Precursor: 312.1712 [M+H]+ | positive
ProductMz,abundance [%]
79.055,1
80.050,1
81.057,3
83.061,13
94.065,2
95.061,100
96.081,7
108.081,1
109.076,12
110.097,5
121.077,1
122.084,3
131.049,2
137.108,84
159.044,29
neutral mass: 311.1634
formula: C18H21N3O2
smiles: n1(C)cc(C(NC(=O)c2coc3c(C)cccc23)C(C)C)cn1
instrument: Bruker timsTOF Pro 2
collision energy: 40 eV
ccs: 185.4
